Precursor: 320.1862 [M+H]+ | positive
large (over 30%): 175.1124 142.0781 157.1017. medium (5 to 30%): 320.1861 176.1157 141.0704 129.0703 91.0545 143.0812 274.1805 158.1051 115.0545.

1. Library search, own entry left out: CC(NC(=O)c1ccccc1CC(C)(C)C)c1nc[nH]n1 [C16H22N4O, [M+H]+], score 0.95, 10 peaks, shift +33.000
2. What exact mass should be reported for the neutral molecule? 319.1784
3. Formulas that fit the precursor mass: C18H25NO4 (+1.8 ppm), C13H25F4NO3 (+5.8 ppm), C15H29NO4S (-8.8 ppm); 20 CHNOPSFCl formulas within 10 ppm
4. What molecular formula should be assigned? C18H25NO4
5. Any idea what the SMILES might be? CC(C)(C)Cc1ccccc1C(=O)N1CCOC(C)(C(=O)O)C1
6. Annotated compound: 4-[2-(2,2-dimethylpropyl)benzoyl]-2-methylmorpholine-2-carboxylic acid
7. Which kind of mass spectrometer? Bruker timsTOF Pro 2
8. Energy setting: stepped 20/40/60 eV
9. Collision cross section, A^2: 172.6
